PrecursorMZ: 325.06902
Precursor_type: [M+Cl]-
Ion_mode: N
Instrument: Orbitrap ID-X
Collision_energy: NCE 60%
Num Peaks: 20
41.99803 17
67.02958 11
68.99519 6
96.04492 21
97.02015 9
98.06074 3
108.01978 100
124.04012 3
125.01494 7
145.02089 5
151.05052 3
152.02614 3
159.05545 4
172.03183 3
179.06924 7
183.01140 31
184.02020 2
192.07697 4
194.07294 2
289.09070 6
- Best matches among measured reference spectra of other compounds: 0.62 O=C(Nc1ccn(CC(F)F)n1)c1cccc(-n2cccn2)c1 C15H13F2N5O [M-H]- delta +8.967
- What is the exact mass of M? 290.0991
- Which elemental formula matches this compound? C11H13F3N4O2
- Which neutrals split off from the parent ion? ClH (hydrogen chloride) to 289.09070
- 2D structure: O=C1CCCC(C(=O)Nc2cnn(CC(F)(F)F)c2)N1
